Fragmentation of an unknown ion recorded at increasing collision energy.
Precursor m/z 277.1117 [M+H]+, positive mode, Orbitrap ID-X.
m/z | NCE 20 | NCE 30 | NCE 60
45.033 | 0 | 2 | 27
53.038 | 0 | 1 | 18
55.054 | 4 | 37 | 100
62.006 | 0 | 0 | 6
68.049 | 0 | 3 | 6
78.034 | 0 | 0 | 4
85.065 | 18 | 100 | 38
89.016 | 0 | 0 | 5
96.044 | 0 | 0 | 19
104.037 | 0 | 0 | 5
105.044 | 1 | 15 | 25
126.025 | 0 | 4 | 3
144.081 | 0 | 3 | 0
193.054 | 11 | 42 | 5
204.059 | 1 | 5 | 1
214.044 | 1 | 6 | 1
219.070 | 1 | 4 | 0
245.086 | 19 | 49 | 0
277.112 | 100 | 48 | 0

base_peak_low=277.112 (C13H17N4OS+); base_peak_high=55.054 (C4H7+)
formula	C13H16N4OS
smiles	COC1CC(N(C)c2nnc(-c3ccccn3)s2)C1
